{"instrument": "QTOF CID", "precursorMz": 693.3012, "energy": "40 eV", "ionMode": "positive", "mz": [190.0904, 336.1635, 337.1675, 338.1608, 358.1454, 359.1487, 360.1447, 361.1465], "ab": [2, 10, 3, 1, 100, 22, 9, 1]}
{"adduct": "[2M+Na]+", "formula": "C18H25NO3S", "smiles": "CCc1cccc(CC(=O)N2CCCS(=O)(=O)CC2C2CC2)c1"}
